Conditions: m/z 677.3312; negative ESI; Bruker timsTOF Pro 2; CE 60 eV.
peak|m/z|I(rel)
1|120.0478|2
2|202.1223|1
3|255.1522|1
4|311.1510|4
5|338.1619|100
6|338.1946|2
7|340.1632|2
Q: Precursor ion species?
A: [2M-H]-
Q: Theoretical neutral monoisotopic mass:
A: 339.1695
Q: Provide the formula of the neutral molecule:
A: C18H21N5O2
Q: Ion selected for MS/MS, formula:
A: C36H41N10O4-
Q: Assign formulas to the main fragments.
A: 338.1619 C18H20N5O2-; 311.1510 C17H19N4O2-
Q: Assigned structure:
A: O=C(c1ccccc1)N1CCC2(CCN(C(=O)c3c[nH]nn3)CC2)C1
